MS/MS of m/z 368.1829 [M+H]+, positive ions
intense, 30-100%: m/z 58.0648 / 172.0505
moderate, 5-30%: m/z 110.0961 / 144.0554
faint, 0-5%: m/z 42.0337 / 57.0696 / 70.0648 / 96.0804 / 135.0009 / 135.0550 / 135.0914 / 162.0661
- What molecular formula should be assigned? C18H21N7O2
- Anyone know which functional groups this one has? amide, tertiary amine, benzene ring, piperidine
- Annotated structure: O=C(NCC1CCCN(Cc2ncon2)C1)c1cccc(-n2cncn2)c1
- Which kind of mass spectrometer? Orbitrap ID-X
- Which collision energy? NCE 60
